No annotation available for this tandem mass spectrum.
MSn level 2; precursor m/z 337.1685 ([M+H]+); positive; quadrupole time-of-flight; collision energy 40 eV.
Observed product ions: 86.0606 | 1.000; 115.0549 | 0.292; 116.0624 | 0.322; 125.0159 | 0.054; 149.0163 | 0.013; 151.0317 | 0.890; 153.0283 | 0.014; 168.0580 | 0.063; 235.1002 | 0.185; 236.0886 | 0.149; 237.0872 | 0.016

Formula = C18H25ClN2O2
Smiles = CC(C)(C)C(=O)NCCCC(=O)NC1CC1c1ccccc1Cl
